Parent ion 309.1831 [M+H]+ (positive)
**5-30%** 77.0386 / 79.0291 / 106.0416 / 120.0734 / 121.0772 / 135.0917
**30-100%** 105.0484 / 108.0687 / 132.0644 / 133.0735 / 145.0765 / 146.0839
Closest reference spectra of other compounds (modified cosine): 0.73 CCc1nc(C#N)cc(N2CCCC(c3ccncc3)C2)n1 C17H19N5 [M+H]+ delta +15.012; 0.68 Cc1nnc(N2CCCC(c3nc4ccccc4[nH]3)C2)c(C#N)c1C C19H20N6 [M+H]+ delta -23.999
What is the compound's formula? C17H20N6
What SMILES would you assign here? CCc1nc(C#N)cc(N2CCCC(c3ccnc(C)n3)C2)n1
Compound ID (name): 2-ethyl-6-[3-(2-methylpyrimidin-4-yl)piperidin-1-yl]pyrimidine-4-carbonitrile
MS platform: Bruker timsTOF Pro 2
Which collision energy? 60 eV
CCS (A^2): 173.9
